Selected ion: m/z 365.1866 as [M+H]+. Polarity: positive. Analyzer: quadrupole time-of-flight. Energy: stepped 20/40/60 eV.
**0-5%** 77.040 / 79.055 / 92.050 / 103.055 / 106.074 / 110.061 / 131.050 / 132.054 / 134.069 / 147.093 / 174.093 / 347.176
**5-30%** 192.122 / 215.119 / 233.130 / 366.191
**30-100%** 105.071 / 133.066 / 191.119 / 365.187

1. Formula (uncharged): C22H24N2O3
2. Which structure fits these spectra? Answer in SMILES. c12ccccc1OCCC2CC(=O)Nc1cccc(N2CCCCC2=O)c1
